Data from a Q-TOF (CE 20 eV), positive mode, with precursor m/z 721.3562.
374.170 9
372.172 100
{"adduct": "[2M+Na]+", "formula": "C18H27N3O2S"}
